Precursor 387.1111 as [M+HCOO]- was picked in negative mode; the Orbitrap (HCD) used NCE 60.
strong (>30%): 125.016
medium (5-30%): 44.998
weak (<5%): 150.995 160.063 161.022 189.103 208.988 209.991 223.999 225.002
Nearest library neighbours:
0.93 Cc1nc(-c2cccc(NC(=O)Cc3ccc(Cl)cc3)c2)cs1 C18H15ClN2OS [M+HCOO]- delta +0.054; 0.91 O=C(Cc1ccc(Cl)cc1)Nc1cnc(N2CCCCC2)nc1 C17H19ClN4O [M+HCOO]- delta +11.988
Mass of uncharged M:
342.1135
Best-fit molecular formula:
C19H19ClN2O2
Calc. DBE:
11
Report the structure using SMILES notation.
CCN1C(=O)CCc2cc(NC(=O)Cc3ccccc3Cl)ccc21
